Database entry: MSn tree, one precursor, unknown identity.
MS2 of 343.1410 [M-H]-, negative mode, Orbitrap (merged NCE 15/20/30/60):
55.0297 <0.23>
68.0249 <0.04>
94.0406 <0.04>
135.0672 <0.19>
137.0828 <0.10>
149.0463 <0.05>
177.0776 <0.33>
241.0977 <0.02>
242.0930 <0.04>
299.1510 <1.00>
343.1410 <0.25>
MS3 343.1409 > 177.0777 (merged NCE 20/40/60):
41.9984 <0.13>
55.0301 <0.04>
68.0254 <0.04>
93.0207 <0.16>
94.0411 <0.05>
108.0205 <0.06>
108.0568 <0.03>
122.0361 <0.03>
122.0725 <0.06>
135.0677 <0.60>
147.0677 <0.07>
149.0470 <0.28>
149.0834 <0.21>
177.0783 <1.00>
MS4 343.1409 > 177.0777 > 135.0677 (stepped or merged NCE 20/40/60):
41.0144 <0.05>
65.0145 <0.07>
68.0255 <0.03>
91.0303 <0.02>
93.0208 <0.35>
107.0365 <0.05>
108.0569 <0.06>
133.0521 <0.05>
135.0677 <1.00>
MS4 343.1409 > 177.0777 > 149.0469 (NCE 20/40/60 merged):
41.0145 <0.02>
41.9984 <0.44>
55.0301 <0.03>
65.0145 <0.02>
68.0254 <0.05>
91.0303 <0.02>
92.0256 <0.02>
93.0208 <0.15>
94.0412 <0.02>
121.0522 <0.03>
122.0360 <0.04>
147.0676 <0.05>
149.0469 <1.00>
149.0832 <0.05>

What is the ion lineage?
C17H19N4O4- -(C9H10O3)-> C8H9N4O- -(C2H2O)-> C6H7N4-
C17H19N4O4- -(C9H10O3)-> C8H9N4O- -(C2H4)-> C6H5N4O-
1. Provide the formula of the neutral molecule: C17H20N4O4
2. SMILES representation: COc1cc(C)c(C(=O)N2CCCC2c2nncn2C)cc1C(=O)O
